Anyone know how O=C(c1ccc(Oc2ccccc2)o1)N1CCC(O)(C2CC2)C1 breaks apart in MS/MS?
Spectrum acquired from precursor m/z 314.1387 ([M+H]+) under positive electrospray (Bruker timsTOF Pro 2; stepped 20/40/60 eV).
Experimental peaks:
m/z 77.039 = 23; 103.055 = 10; 131.049 = 16; 187.039 = 100; 296.129 = 34
